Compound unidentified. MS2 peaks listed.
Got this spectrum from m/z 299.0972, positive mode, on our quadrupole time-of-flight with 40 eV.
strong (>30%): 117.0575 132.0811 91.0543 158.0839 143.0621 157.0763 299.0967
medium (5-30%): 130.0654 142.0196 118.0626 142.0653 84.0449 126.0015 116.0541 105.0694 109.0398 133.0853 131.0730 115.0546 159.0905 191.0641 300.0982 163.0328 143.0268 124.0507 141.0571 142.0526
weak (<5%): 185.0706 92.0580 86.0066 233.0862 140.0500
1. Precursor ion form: [M+H]+
2. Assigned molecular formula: C15H14N4OS
3. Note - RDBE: 11
4. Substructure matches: aniline nitrogen; benzene ring; pyrimidine
5. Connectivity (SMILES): Cc1cc(=O)n2nc(N3c4ccccc4CC3C)sc2n1
